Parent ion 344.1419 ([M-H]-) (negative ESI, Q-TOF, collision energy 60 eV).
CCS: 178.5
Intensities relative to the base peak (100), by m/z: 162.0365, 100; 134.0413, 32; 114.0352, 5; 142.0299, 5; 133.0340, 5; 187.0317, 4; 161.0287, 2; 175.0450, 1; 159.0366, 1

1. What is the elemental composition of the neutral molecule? C18H20FN3O3
2. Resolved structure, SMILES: O=C1CCN(C(=O)c2cc3cc(F)ccc3nc2O)CCCCCN1
